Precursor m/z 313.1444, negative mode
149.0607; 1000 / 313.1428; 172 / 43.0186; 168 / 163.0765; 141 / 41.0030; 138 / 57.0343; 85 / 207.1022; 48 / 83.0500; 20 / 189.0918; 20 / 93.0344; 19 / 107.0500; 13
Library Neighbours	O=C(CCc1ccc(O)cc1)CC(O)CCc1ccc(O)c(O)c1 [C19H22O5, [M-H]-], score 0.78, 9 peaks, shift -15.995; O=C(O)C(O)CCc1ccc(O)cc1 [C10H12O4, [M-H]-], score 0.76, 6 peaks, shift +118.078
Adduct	[M-H]-
Formula	C19H22O4
Np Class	Shikimates and Phenylpropanoids > Diarylheptanoids > Linear diarylheptanoids
Smiles	c1(CCC(O)CC(=O)CCc2ccc(O)cc2)ccc(O)cc1
Name	Platyphyllonol
Instrument	Orbitrap ID-X
Collision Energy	merged NCE 20/30/60
